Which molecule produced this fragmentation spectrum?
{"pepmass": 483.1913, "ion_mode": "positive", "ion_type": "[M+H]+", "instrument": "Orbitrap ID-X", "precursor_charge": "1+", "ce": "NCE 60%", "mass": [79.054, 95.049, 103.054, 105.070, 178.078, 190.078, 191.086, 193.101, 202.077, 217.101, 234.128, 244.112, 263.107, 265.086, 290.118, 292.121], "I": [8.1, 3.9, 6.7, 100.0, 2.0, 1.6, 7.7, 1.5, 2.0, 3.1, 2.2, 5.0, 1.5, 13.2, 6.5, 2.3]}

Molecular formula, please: C29H26N2O5
Give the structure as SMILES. Cc1noc(-c2ccc(-c3ccc(C4(C(=O)O)CC4)cc3)cc2)c1NC(=O)OC(C)c1ccccc1
